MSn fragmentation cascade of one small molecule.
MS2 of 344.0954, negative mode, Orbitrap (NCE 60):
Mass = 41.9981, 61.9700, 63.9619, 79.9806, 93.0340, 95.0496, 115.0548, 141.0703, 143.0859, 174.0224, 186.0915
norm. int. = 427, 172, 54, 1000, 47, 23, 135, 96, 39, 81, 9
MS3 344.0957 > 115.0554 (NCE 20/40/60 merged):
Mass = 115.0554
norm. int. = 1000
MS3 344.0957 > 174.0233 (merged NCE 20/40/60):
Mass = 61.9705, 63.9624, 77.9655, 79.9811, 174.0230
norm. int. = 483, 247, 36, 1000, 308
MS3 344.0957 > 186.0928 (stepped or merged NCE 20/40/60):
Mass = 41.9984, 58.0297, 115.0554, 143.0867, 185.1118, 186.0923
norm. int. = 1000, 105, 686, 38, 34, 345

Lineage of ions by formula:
C18H18NO4S- -(C9H11NO4S)-> C9H7-
C18H18NO4S- -(C12H10O)-> C6H8NO3S-
C18H18NO4S- -(C6H6O3S)-> C12H12NO-
ADDUCT: [M-H]-
FORMULA: C18H19NO4S
SMILES: Cc1cc(S(=O)(=O)NC(=O)C2CC23CCc2ccccc23)c(C)o1
